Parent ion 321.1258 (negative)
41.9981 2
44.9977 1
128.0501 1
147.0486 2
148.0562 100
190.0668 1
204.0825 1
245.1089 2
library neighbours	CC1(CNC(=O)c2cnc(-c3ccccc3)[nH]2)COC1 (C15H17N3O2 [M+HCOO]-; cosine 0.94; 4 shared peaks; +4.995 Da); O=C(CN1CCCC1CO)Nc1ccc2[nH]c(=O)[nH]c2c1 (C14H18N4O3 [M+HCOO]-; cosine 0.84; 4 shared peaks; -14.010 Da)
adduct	[M+HCOO]-
candidate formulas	C15H17FN2O2 (+0.7 ppm), C8H17FN8S (-1.8 ppm), C10H20F4N2S (-2.7 ppm), C12H21ClF4 (+2.9 ppm), C12H18F2N2O3 (-3.4 ppm); 11 CHNOPSFCl formulas within 5 ppm
formula	C15H17FN2O2
fragments	148.0562 C9H7FN-
groups	amide, alcohol, benzene ring, indole, aryl fluoride
smiles	Cc1cc(F)cc2[nH]c(C(=O)NC3(CCO)CC3)cc12
instrument	Orbitrap ID-X
collision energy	NCE 60%
